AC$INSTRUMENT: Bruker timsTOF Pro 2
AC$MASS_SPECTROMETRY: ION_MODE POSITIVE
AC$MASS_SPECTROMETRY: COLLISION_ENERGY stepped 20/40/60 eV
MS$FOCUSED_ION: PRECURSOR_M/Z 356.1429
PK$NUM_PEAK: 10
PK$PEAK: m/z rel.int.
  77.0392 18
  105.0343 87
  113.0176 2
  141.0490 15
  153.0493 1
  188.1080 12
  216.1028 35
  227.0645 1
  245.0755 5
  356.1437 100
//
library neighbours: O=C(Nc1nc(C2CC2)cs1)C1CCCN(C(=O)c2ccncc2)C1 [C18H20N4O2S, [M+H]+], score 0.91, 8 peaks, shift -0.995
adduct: [M+H]+
candidate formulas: C19H21N3O2S (+0.5 ppm), C16H22FN3O3S (-2.7 ppm), C11H17F4N7O2 (-6.7 ppm), C14H19F2N7S (-9.7 ppm); 71 CHNOPSFCl formulas within 10 ppm
formula: C19H21N3O2S
name: 1-benzoyl-N-(4-cyclopropyl-1,3-thiazol-2-yl)piperidine-3-carboxamide
smiles: c1ccc(C(=O)N2CCCC(C(=O)Nc3nc(C4CC4)cs3)C2)cc1
